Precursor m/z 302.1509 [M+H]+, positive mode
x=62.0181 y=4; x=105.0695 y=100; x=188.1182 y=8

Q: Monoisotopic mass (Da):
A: 301.1426
Q: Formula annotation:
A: C16H19N3O3
Q: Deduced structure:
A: Cc1ccccc1Cn1ccc(NC(=O)CCCC(=O)O)n1
Q: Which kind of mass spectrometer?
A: Orbitrap ID-X
Q: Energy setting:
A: NCE 30%
